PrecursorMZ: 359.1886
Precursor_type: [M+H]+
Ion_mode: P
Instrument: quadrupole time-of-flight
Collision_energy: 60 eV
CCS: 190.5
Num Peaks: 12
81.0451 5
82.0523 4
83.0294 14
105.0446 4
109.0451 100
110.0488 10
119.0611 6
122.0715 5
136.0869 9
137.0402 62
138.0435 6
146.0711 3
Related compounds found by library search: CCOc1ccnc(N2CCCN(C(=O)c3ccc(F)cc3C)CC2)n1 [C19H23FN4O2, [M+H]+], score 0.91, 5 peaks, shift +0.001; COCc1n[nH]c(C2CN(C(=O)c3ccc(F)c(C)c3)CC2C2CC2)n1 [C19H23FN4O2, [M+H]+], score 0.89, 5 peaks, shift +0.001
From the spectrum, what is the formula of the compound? C19H23FN4O2
Going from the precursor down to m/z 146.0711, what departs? C11H16FNO2
Which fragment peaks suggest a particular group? 109.0451 = fluorobenzyl
Please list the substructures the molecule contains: amide; lactam; benzene ring; pyrazole; aryl fluoride
Proposed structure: C1(NC(=O)c2ccc(C)c(F)c2)CCC(=O)NC1c1ccnn1C(C)C
Proposed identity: rac-3-fluoro-4-methyl-N-[(2R,3R)-6-oxo-2-[1-(propan-2-yl)-1H-pyrazol-5-yl]piperidin-3-yl]benzamide
